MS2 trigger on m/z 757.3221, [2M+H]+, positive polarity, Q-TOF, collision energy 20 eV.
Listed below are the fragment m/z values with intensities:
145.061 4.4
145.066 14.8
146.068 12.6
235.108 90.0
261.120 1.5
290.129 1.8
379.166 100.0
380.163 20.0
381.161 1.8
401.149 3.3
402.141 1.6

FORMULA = C22H22N2O4
SMILES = CC(NC(=O)COc1cccc(N2CCCC2=O)c1)c1cc2ccccc2o1
